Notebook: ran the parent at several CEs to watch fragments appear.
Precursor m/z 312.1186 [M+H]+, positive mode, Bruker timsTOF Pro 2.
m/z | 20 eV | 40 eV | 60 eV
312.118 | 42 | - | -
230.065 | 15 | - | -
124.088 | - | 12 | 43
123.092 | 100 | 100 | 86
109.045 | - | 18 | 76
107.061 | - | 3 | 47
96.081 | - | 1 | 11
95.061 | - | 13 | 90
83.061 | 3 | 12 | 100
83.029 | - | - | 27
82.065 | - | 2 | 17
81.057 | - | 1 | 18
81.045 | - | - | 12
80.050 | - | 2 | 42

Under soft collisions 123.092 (C7H11N2+) leads; under hard collisions 83.061 (C4H7N2+) leads.
Q: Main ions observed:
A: 230.065 C10H13FNO2S+, 123.092 C7H11N2+, 109.045 C7H6F+, 107.061 C6H7N2+, 83.061 C4H7N2+, 81.045 C4H5N2+
Q: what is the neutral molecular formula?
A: C14H18FN3O2S
Q: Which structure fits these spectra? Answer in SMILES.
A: Cc1cc(F)cc(S(=O)(=O)NC(C)(C)c2cnn(C)c2)c1
